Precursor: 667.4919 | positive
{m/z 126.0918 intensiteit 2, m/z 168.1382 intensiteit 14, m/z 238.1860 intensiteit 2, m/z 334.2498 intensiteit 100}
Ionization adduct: [2M+H]+. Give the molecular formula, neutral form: C19H31N3O2. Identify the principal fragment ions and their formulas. 334.2498 C19H32N3O2+, 168.1382 C10H18NO+. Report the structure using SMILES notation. Cc1c(C2OCCC2C(=O)N2CCCC(C(C)(C)C)C2)cnn1C. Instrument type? Bruker timsTOF Pro 2. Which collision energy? 20/40/60 eV combined. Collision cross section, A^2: 272.3.
